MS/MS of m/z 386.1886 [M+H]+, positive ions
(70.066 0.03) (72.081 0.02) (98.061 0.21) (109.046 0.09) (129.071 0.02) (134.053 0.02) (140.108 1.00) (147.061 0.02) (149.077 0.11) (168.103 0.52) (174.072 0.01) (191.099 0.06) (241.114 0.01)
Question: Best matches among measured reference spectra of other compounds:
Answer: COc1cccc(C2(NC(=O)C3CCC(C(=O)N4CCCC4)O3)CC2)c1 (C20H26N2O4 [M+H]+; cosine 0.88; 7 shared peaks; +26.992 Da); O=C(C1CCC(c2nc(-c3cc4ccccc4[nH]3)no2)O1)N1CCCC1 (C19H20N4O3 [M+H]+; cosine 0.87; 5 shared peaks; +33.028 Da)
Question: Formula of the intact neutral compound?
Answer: C21H24FN3O3
Question: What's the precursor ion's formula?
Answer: C21H25FN3O3+
Question: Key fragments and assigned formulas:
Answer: 191.099 C11H12FN2+; 149.077 C10H10F+; 140.108 C8H14NO+; 109.046 C7H6F+; 98.061 C5H8NO+; 70.066 C4H8N+
Question: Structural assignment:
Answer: Cc1ccc(F)cc1C1(c2noc(C3CCC(C(=O)N4CCCC4)O3)n2)CC1
Question: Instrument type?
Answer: Bruker timsTOF Pro 2
Question: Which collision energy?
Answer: 40 eV
Question: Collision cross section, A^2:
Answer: 186.1
